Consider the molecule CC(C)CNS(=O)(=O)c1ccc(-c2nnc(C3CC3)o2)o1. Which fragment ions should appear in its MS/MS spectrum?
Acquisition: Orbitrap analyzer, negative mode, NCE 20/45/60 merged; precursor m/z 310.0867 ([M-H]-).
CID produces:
strong (>30%): 310.0856
medium (5-30%): 200.0378 189.0536 133.0400 109.0401 65.0027 64.9697 41.9980
weak (<5%): 146.0480 134.0273 79.0057 63.9619 50.0031
